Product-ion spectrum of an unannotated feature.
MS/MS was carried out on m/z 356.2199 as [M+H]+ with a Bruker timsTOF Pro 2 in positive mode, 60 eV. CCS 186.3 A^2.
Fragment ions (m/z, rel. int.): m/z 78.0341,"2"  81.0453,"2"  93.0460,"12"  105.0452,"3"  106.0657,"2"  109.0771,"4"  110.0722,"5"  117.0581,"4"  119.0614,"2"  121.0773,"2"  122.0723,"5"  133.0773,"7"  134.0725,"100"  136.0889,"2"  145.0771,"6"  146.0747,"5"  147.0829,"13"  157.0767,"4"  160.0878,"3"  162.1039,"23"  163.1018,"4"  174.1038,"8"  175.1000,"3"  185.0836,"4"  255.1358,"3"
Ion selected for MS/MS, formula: C18H26N7O+. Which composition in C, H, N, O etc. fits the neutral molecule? C18H25N7O. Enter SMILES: c1(NC2CCN(c3nc(C(=O)N(C)C)nc(C)c3C)C2)ncc(C)cn1. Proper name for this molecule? N,N,4,5-tetramethyl-6-[(3R)-3-[(5-methylpyrimidin-2-yl)amino]pyrrolidin-1-yl]pyrimidine-2-carboxamide.
